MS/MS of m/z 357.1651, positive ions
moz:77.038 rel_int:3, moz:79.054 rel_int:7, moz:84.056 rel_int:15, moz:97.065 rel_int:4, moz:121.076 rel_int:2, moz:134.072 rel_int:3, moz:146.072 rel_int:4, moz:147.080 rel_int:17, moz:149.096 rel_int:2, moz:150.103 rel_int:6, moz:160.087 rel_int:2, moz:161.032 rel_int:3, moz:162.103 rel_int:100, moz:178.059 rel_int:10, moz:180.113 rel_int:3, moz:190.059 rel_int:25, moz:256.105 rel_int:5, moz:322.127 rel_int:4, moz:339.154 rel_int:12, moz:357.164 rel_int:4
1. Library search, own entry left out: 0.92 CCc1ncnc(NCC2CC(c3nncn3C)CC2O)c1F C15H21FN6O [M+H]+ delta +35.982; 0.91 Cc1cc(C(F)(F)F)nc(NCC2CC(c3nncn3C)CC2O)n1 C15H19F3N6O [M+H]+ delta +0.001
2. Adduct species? [M+H]+
3. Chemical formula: C15H19F3N6O
4. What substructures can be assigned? alcohol; pyrimidine; trifluoromethyl
5. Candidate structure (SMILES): Cc1nc(NCC2CC(c3nncn3C)CC2O)cc(C(F)(F)F)n1
6. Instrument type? Bruker timsTOF Pro 2
7. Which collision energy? 40 eV
8. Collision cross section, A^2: 180.2
